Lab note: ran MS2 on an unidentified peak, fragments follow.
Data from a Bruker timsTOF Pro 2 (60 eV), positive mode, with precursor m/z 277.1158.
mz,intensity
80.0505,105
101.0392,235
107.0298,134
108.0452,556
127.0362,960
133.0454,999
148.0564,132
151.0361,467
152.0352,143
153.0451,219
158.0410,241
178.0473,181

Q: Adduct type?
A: [M+H]+
Q: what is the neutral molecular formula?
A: C15H14F2N2O
Q: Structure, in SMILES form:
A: Cc1[nH]ccc1C(=O)N1CCc2c(F)ccc(F)c2C1
